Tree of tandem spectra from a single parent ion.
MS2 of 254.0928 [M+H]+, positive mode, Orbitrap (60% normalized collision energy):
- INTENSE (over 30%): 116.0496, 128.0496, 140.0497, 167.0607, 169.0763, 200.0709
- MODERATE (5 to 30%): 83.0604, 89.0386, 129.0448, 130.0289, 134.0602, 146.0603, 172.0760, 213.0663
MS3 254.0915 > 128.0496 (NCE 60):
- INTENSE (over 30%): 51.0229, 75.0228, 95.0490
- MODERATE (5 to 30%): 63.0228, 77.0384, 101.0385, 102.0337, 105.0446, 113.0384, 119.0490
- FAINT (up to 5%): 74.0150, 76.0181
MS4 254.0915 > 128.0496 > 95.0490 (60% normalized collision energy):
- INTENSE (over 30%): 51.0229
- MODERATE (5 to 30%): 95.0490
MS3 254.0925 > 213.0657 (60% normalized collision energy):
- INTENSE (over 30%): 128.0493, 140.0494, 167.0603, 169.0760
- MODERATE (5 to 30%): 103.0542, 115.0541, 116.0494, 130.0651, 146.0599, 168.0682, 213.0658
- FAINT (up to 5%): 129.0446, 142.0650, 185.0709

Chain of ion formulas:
C14H12N3O2+ -(C5H6N2O2)-> C9H6N+
C14H12N3O2+ -(C2H3N)-> C12H9N2O2+
{"formula": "C14H11N3O2", "smiles": "Cc1nccn1-c1cc(C(=O)O)c2ccccc2n1"}
